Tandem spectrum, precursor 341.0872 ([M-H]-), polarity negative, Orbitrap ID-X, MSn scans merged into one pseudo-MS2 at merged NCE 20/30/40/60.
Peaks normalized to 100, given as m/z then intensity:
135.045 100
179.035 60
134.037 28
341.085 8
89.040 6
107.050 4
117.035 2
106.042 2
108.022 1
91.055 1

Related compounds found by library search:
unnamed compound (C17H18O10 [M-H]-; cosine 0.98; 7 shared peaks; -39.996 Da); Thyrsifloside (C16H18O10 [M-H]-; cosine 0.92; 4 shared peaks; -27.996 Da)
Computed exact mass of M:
342.0951
Provide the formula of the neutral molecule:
C15H18O9
Product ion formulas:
179.035 C9H7O4-, 135.045 C8H7O2-, 134.037 C8H6O2-
Which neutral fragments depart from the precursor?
C6H10O5 (an anhydrohexose) to 179.035
Library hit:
Caffeic acid 3-glucoside
Translate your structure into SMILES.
O=C(O)C=Cc1ccc(O)c(OC2OC(CO)C(O)C(O)C2O)c1
